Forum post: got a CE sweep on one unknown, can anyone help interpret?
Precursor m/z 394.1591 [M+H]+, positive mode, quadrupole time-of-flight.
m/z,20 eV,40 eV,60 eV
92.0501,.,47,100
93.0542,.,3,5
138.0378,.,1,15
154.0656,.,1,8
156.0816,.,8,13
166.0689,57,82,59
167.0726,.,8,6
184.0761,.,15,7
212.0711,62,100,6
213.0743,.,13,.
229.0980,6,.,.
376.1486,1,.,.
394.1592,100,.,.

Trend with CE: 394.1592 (C22H24N3O2S+) dominant early, 92.0501 (C6H6N+) dominant late.
1. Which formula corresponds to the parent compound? C22H23N3O2S
2. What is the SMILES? O=C(NCCc1nc2c(s1)CCCC2)c1ccc(OCc2ccccn2)cc1
